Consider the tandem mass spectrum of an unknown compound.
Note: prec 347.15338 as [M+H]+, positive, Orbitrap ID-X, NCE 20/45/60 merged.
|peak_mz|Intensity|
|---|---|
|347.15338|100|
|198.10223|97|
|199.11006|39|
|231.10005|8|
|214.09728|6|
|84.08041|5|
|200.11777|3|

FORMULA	C17H22N4O2S
SMILES	Cc1cc(C)nc(Nc2ccc(S(=O)(=O)N3CCCCC3)cc2)n1
